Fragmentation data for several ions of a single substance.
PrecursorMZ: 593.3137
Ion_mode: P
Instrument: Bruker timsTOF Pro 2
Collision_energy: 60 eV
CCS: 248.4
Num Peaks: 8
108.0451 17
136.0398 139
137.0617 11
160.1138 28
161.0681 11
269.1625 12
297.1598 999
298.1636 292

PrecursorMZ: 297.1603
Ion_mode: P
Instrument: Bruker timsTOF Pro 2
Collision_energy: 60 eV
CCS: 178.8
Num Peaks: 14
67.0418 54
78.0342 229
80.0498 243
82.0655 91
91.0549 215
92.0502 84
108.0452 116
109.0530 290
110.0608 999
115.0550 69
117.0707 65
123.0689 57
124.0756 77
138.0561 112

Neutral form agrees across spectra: 296.1532 from 593.3137 as [2M+H]+; 296.1530 from 297.1603 as [M+H]+.
- Write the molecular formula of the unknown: C18H20N2O2
- Product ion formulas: from the [M+H]+ precursor, 110.0608 C6H8NO+, 109.0530 C6H7NO+, 91.0549 C7H7+, 80.0498 C5H6N+, 78.0342 C5H4N+
- Canonical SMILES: Cn1ccc(C(=O)N2CCC(c3ccccc3)CC2)cc1=O
